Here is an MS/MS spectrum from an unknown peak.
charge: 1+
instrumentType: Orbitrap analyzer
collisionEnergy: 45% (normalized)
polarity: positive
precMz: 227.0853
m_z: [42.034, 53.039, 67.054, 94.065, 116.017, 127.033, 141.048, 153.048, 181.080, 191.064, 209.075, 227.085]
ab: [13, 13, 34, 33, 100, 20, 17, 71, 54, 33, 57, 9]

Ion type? [M+H]+. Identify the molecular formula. C10H14N2O2S. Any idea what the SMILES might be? Cc1csc(N2CCCC(C(=O)O)C2)n1.
